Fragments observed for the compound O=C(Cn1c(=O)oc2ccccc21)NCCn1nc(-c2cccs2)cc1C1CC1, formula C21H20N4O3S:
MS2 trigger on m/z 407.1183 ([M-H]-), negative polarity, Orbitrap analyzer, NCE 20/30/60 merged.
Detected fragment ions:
Tall [>30%]	120.0453,148.0397,407.1180
Medium [5-30%]	118.0298,189.0490
Short [<5%]	92.0501,134.0248,173.0710
